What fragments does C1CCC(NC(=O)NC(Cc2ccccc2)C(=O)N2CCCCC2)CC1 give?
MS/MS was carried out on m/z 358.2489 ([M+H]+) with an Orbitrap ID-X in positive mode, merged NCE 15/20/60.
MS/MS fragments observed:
30-100% at m/z 233.1643, 120.0803, 86.0960.
5-30% at m/z 273.1593.
0-5% at m/z 103.0538, 245.1644, 112.0753, 146.0596.
